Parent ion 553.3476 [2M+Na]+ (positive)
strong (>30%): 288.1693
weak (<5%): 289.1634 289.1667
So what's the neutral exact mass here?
265.1790
Provide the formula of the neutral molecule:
C14H23N3O2
Looking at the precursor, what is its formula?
C28H46N6NaO4+
Instrument:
Bruker timsTOF Pro 2
Energy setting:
20 eV
CCS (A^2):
238.1
